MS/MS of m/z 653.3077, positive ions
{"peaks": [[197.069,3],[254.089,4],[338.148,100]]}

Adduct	[2M+Na]+
Formula	C17H21N3O3
Precursor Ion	C34H42N6NaO6+
Fragments	338.148 C17H21N3NaO3+, 197.069 C10H10N2NaO+
Smiles	Cc1ccc(NC(=O)Cc2noc(CC3(O)CCCC3)n2)cc1
Instrument	Bruker timsTOF Pro 2
Collision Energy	60 eV
Ccs	244.8
